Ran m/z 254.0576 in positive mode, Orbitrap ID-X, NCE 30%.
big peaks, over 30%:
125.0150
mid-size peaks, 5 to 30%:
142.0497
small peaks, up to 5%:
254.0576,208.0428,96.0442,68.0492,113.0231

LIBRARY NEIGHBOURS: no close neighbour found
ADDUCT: [M+H]+
FORMULA: C12H12ClNO3
DIAGNOSTIC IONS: 125.0150 = chlorobenzyl
SMILES: O=C(O)C1CC(=O)N(Cc2ccccc2Cl)C1
